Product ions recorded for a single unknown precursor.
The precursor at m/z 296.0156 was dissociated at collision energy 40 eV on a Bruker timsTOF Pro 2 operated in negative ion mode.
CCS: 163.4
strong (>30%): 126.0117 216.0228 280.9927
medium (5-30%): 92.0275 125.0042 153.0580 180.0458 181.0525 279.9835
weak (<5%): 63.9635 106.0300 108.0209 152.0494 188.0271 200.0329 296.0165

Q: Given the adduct [M-H]-, what is the neutral mass? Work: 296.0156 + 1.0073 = 297.0229 Da.
Accurate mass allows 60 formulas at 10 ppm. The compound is C13H12ClNO3S (+0.8 ppm, 8 rings plus double bonds).
With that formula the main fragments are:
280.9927 C12H8ClNO3S-, loss of a methyl radical (CH3)
279.9835 C12H7ClNO3S-, loss of CH4
126.0117 C6H5ClN-, loss of C7H6O3S
Putative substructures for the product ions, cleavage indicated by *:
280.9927 *Oc1cccc(S(=O)(=O)Nc2cccc(Cl)c2)c1
279.9835 *Oc1cccc(S(=O)(=O)Nc2cccc(Cl)c2)c1
126.0117 *Nc1cccc(Cl)c1
Our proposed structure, COc1cccc(S(=O)(=O)Nc2cccc(Cl)c2)c1, matches the formula C13H12ClNO3S.
